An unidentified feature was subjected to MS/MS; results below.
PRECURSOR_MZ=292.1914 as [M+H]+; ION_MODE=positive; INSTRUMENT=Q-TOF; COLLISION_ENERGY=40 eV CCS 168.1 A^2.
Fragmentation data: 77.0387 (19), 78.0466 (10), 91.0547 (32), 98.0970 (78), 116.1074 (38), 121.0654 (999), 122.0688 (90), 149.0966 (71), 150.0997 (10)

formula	C17H25NO3
name	rac-1-[(2R,4R)-4-hydroxy-2-methylpiperidin-1-yl]-3-(4-methoxyphenyl)-2-methylpropan-1-one
smiles	COc1ccc(CC(C)C(=O)N2CCC(O)CC2C)cc1
